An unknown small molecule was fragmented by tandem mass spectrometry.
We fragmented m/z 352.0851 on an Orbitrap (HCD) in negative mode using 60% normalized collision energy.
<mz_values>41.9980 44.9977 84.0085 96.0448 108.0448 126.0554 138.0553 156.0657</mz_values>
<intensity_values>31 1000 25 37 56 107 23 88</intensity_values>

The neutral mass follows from [M+HCOO]- as 352.0851 - 44.9982 = 307.0869 Da.
Mass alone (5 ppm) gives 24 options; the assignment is C15H17NO4S, error -3.0 ppm, RDBE 8.
Breaking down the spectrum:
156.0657 C7H10NO3-, loss of C9H8O3S
126.0554 C6H8NO2-, loss of C10H10O4S
108.0448 C6H6NO-, loss of C10H12O5S
96.0448 C5H6NO-, loss of C11H12O5S
41.9980 CNO-, loss of C15H18O5S; cyanate
Structural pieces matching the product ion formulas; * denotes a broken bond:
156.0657 *C(O)CNC(=O)C1CCOC1
126.0554 *CNC(=O)C1CCOC1
Best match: N-{2-hydroxy-2-[5-(thiophen-2-yl)furan-2-yl]ethyl}oxolane-3-carboxamide (C15H17NO4S), SMILES O1CCC(C(=O)NCC(O)c2ccc(-c3cccs3)o2)C1
